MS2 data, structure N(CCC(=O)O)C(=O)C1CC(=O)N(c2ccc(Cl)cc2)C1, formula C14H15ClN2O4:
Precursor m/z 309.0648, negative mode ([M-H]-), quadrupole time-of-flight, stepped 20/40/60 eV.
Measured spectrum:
> 30 %: [98.024, 110.024, 182.045]
5–30 %: [126.011, 170.045, 237.044, 309.065]
CCS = 181.4
